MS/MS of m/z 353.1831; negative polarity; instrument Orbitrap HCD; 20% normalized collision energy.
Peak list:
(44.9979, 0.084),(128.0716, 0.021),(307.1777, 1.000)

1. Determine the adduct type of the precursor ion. [M+HCOO]-
2. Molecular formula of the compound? C15H24N4O3
3. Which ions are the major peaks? 307.1777 C15H23N4O3-
4. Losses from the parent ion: CH2O2 (formic acid from the adduct) to 307.1777
5. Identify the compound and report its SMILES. C1COCCC1c1nnc(C2CCCCN2C(=O)NCC)o1
